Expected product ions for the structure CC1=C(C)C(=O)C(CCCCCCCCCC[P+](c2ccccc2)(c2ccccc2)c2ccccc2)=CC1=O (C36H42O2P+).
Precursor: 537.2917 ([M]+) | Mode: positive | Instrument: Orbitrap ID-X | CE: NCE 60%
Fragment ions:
+++ (30-100%): 199.0667 [C13H12P+]; 262.0900 [C18H15P+]; 275.0982 [C19H16P+]; 289.1139 [C20H18P+] | ++ (5-30%): 183.0356 [C12H8P+]; 185.0512 [C12H10P+]; 263.0976 [C18H16P+]; 345.1765 [C24H26P+]
